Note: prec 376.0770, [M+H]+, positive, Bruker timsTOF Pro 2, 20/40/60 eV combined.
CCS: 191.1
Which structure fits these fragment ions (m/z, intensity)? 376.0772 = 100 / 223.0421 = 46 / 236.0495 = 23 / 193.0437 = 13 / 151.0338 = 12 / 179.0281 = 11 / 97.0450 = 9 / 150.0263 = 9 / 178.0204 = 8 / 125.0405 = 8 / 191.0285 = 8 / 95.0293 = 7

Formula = C17H14FN3O4S
Smiles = s1cc(-c2cc(C(N)=O)oc2C)nc1NC(=O)COc1ccccc1F
